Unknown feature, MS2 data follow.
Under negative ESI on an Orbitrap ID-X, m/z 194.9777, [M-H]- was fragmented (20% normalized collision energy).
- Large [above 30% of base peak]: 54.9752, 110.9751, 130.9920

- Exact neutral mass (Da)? 195.9851
- Precursor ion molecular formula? C5H2ClF2N2O2-
- Annotate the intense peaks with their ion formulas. 110.9751 C4ClN2-
- The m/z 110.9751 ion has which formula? C4ClN2-
- Loss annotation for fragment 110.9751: CH2F2O2
- Assigned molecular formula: C5H3ClF2N2O2
- Sum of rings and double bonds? 4
- Structural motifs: carboxylic acid; pyrazole; aryl chloride
- Structure, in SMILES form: O=C(O)c1nn(C(F)F)cc1Cl
